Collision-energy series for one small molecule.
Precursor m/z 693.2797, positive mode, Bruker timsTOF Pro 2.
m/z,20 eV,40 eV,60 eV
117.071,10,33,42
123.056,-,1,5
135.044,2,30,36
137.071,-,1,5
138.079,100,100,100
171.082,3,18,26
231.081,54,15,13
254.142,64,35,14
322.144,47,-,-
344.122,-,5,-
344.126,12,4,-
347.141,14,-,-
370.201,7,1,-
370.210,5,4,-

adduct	[2M+H]+
fragments	138.079 C7H10N2O+; 117.071 C9H9+
formula	C18H22N2O3S
smiles	N(c1ccc(NS(=O)(=O)CC)c(OC)c1)C1CCc2ccccc21
